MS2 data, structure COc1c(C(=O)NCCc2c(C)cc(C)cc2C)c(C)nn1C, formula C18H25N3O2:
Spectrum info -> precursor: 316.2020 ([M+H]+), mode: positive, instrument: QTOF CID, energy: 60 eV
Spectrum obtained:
**tall, >30%** 84.0452 91.0550 [C7H7+] 105.0704 [C8H9+] 111.0560 [C5H7N2O+] 112.0634 [C5H8N2O+] 115.0548 [C9H7+] 117.0704 [C9H9+] 119.0860 [C9H11+] 125.0714 [C6H9N2O+] 129.0703 [C10H9+] 131.0857 [C10H11+] 132.0934 [C10H12+] 138.0430 [C6H6N2O2+] 139.0504 [C6H7N2O2+] 145.1017 [C11H13+]
**medium, 5-30%** 130.0777 [C10H10+]
